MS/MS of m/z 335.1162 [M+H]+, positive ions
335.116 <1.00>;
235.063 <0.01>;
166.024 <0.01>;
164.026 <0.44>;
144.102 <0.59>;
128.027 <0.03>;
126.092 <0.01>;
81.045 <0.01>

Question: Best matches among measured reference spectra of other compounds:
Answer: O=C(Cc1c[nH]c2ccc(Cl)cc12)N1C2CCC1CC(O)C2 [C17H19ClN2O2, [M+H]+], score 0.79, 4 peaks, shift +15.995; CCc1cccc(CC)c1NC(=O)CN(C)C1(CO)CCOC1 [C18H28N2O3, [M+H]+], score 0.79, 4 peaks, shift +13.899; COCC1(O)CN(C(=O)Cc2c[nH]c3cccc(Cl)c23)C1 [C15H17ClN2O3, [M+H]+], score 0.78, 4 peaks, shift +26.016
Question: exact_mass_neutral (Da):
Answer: 334.1084
Question: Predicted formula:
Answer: C17H19ClN2O3
Question: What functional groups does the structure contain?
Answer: amide; benzene ring; indole; morpholine; aryl chloride
Question: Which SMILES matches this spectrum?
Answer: O=C(Cc1c[nH]c2cccc(Cl)c12)N1CCOC2COCCC21
Question: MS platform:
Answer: Bruker timsTOF Pro 2
Question: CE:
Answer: 20 eV
Question: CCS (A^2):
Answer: 174.9
